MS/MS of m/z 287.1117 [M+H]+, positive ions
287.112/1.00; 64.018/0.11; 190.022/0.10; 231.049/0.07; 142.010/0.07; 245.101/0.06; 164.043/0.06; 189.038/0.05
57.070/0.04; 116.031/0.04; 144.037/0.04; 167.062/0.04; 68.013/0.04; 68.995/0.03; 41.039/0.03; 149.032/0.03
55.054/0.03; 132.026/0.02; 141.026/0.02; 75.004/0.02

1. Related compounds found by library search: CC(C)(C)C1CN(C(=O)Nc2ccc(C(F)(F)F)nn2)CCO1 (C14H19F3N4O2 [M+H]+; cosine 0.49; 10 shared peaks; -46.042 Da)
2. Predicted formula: C12H13F3N4O
3. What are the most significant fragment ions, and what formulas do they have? 245.101 C10H12F3N4+, 231.049 C8H6F3N4O+, 190.022 C6H3F3N3O+, 189.038 C6H4F3N4+, 164.043 C5H5F3N3+, 144.037 C5H4F2N3+, 64.018 C4H2N+, 57.070 C4H9+
4. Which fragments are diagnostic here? 57.070 = butyl cation
5. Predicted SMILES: CCC(C)C1=NN(c2ccc(C(F)(F)F)nn2)C(=O)C1
6. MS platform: Orbitrap ID-X, MSn scans merged into one pseudo-MS2
7. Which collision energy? merged NCE 15/20/40/45/60
